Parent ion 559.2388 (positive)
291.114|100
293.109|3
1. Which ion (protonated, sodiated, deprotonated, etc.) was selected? [2M+Na]+
2. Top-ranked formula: C13H20N2O2S
3. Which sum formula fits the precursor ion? C26H40N4NaO4S2+
4. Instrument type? Bruker timsTOF Pro 2
5. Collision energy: stepped 20/40/60 eV
6. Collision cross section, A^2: 229.0
